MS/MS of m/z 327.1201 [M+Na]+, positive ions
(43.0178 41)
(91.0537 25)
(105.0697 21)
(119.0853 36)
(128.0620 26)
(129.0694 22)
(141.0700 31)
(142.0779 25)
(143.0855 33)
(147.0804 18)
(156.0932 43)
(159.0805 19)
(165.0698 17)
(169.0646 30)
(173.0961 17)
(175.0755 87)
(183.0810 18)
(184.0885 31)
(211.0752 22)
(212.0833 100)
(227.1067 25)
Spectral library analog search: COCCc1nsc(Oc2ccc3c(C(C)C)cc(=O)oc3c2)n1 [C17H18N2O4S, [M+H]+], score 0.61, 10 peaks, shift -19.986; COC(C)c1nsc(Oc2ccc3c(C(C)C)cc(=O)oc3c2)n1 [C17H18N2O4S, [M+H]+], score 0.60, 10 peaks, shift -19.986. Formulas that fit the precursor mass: C11H13FN10 (0.0 ppm), C17H20O5 (-0.6 ppm), C9H22ClFN4O4 (-1.6 ppm), C12H21ClN4O3 (+2.2 ppm), C18H24S2 (-3.5 ppm); 20 CHNOPSFCl formulas within 5 ppm. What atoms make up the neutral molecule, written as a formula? C17H20O5. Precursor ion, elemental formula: C17H20NaO5+. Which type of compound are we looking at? Naphthofurans. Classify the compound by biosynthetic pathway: Terpenoids / Sesquiterpenoids / Eremophilane sesquiterpenoids. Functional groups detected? ester, ketone, furan, epoxide. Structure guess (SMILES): CC(=O)OC1c2c(C)coc2C(=O)C23OC2CCC(C)C13C. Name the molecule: 1,10-Epoxydecompositin. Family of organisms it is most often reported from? Asteraceae. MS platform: Orbitrap ID-X. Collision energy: NCE 60%.
